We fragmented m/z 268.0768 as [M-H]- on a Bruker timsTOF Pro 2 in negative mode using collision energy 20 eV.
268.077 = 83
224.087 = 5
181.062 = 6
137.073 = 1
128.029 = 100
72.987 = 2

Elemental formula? C11H15N3O3S. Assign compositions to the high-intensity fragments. 224.087 C10H14N3OS-, 128.029 C4H6N3S-. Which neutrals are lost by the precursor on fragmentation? CO2 (carbon dioxide) to 224.087. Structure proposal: CCc1nnc(NC(=O)C2CCC(C(=O)O)C2)s1.
